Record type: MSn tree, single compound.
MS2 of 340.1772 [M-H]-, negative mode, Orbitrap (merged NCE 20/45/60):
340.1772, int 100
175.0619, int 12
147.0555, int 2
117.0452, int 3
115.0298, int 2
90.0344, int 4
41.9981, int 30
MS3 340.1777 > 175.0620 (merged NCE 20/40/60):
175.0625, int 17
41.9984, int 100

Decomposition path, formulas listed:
C18H22N5O2- -(C10H15NO)-> C8H7N4O-
Formula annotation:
C18H23N5O2
Assigned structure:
C1CCCCC1N1CC(NC(=O)c2ccc3c(c2)nnn3C)CC1=O
